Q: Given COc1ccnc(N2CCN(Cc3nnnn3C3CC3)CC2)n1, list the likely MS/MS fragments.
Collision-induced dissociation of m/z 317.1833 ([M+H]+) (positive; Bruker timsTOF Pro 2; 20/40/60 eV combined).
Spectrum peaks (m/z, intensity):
strong (>30%): 152.082 [C7H10N3O+] 178.098 [C9H12N3O+] 207.125 [C10H15N4O+]
medium (5-30%): 82.065 [C5H8N+] 109.040 [C5H5N2O+] 126.067 [C5H8N3O+] 317.183 [C14H21N8O+]
weak (<5%): 83.060 [C4H7N2+] 95.060 [C5H7N2+] 96.044 138.066 [C6H8N3O+] 150.067 [C7H8N3O+] 150.103 [C8H12N3+] 164.082 [C8H10N3O+] 176.082 [C9H10N3O+]
